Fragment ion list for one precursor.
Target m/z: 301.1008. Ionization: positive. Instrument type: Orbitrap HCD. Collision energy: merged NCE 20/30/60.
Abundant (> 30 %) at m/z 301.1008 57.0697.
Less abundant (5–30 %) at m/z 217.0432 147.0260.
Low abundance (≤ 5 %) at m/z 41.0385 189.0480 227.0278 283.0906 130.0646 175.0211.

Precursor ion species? [M+H]+
Elemental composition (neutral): C16H16N2O2S
Detected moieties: amide, benzene ring, furan, thiazole
What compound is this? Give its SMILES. CC(C)(C)C(=O)Nc1nc(-c2cc3ccccc3o2)cs1
